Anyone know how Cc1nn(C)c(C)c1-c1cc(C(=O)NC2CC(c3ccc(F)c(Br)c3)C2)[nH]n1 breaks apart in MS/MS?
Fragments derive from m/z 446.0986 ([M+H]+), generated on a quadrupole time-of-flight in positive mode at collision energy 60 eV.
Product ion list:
203.0929[100%]; 148.0882[44%]; 147.0921[91%]; 147.0609[26%]; 132.0681[55%]; 131.0607[38%]; 106.0651[26%]; 77.0384[23%]
Collision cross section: 215.5
